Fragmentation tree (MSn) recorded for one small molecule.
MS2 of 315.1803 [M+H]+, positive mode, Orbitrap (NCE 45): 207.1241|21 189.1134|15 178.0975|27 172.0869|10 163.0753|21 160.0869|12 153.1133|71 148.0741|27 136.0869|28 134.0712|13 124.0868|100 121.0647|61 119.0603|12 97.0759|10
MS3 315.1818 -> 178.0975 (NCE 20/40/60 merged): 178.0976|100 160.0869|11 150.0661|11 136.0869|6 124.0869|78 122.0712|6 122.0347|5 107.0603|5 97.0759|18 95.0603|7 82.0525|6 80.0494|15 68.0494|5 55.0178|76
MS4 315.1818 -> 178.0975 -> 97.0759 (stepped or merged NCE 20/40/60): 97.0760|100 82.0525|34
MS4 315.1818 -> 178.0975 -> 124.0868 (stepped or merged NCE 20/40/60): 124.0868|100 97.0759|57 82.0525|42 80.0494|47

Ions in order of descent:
C17H23N4O2+ -(C8H11NO)-> C9H12N3O+ -(C3H2O)-> C6H10N3+
{"formula": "C17H22N4O2", "smiles": "Cc1cccc(OCCC(=O)Nc2cn[nH]c2C2CCNC2)c1", "name": "3-(3-methylphenoxy)-N-[5-(pyrrolidin-3-yl)-1H-pyrazol-4-yl]propanamide"}
